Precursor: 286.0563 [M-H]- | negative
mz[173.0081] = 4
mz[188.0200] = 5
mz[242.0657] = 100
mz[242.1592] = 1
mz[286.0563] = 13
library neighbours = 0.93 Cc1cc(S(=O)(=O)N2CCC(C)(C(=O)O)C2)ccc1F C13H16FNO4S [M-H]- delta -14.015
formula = C12H14FNO4S
neutral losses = CO2 (carbon dioxide) to 242.0657
smiles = Fc1ccc(S(=O)(=O)N2CCC(C(=O)O)C2)c(C)c1
instrument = Bruker timsTOF Pro 2
collision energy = 20 eV
ccs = 159.6
